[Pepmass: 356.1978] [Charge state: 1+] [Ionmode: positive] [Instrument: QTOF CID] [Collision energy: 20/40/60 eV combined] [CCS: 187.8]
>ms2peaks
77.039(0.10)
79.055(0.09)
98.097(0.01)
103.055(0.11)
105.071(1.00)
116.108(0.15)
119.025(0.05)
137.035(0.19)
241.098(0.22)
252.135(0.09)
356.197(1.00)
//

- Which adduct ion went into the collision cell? [M+H]+
- What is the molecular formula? C20H25N3O3
- Compound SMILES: c1ccccc1CCOc1ccc(NC(=O)N2CCCC(CO)C2)cn1
